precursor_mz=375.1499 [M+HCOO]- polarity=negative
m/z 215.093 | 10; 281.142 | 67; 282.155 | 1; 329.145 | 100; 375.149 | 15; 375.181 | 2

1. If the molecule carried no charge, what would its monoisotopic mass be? 330.1514
2. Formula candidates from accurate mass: C11H21F3N4O4 (+0.6 ppm), C17H22N4OS (+0.8 ppm), C16H26O5S (+4.9 ppm), C19H23ClN2O (+5.5 ppm); 45 CHNOPSFCl formulas within 10 ppm
3. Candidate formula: C17H22N4OS
4. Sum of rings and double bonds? 9
5. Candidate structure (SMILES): CSC1CCC(NC(=O)NCc2cccc(-n3ccnc3)c2)C1
6. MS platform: Bruker timsTOF Pro 2
7. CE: 20 eV
8. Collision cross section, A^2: 193.4
